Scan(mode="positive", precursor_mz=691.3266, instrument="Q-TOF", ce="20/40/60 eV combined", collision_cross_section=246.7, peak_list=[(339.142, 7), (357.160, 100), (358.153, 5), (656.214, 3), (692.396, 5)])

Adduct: [2M+Na]+
Formula: C21H22N2O2
